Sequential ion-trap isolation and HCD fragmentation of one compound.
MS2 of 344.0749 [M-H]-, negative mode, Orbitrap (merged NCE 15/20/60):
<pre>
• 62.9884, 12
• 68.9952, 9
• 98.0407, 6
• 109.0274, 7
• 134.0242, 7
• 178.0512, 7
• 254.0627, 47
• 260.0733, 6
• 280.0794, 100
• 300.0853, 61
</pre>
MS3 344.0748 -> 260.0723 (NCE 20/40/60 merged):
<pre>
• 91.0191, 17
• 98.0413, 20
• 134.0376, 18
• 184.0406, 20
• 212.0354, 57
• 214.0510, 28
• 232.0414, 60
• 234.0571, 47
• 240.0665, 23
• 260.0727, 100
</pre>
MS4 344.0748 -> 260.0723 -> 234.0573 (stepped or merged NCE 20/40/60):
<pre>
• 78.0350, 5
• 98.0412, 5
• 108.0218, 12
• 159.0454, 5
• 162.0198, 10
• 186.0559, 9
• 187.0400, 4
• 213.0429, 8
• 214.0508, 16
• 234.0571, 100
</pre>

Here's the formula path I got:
C15H13F3NO5- -(CH2F2O2)-> C14H11FNO3- -(C2H2)-> C12H9FNO3-
- MolecularFormula: C15H14F3NO5
- Structure, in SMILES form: O=C(c1ccc2c(c1)OCCO2)N1CCC(C(=O)O)(C(F)(F)F)C1
